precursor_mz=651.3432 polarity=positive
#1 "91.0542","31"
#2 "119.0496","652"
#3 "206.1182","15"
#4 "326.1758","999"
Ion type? [2M+H]+. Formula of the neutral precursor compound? C20H23NO3. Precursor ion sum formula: C40H47N2O6+. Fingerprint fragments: 91.0542 = benzyl/tropylium. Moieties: amide, methoxy, benzene ring. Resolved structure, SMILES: COc1cc2c(cc1OC)CCN(C(=O)c1ccc(C)cc1)CC2. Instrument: Bruker timsTOF Pro 2. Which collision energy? 20/40/60 eV combined. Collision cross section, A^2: 246.4.
